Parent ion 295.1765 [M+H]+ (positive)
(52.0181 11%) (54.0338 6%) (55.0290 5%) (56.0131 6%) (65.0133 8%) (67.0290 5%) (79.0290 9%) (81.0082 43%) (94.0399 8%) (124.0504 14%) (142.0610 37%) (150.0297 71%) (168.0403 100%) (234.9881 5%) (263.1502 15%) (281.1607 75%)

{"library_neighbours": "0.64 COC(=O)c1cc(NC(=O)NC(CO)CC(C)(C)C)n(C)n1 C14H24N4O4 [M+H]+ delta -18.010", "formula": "C14H22N4O3", "fragments": "281.1607 C13H21N4O3+, 263.1502 C13H19N4O2+, 168.0403 C6H6N3O3+, 150.0297 C6H4N3O2+, 142.0610 C5H8N3O2+", "smiles": "COC(=O)c1cc(NC(=O)NCC2(C(C)C)CC2)n(C)n1", "instrument": "Orbitrap ID-X, MSn scans merged into one pseudo-MS2", "collision_energy": "stepped or merged NCE 20/30/40/60"}
